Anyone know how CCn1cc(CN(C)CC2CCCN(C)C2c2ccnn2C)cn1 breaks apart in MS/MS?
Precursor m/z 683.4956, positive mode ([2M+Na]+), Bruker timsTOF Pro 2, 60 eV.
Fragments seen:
288.2202, 100
143.1520, 5
196.1806, 5
105.0065, 3
249.1865, 3
255.1874, 3
